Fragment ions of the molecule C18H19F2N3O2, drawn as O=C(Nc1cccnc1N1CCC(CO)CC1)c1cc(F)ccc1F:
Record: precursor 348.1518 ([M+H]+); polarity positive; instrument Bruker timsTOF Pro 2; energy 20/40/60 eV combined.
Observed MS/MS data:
93.0458, 9; 94.0535, 2; 95.0616, 2; 109.0664, 3; 110.0724, 3; 113.0206, 2 (C6H3F2+); 120.0566, 5; 122.0722, 28; 134.0721, 2; 136.0878, 14; 141.0164, 7 (C7H3F2O+); 148.0876, 2; 162.1033, 3; 188.1189, 3; 190.1347, 19; 348.1526, 100 (C18H20F2N3O2+)
CCS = 181.1
